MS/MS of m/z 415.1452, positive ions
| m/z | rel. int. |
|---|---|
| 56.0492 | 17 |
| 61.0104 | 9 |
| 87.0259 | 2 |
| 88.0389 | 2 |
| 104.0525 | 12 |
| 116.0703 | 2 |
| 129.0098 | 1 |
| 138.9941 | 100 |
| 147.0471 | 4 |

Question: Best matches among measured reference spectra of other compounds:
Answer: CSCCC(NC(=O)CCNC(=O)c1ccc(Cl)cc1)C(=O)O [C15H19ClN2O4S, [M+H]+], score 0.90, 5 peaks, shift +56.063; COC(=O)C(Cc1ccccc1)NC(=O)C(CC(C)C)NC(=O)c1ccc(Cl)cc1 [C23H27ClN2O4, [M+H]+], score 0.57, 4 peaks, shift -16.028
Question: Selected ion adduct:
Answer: [M+H]+
Question: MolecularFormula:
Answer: C19H27ClN2O4S
Question: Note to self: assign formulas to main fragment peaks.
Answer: 138.9941 C7H4ClO+; 104.0525 C4H10NS+; 56.0492 C3H6N+
Question: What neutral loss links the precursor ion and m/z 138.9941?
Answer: C12H24N2O3S
Question: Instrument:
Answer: Orbitrap ID-X
Question: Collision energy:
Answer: NCE 60
